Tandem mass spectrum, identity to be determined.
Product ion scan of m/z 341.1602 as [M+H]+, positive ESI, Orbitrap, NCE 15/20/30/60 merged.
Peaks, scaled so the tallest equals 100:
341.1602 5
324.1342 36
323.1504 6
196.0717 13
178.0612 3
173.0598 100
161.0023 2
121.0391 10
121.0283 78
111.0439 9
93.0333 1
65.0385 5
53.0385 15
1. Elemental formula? C18H20N4O3
2. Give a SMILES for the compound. C#CCCOc1ccc(C(=O)Nc2c(C(N)=O)n[nH]c2C(C)C)cc1
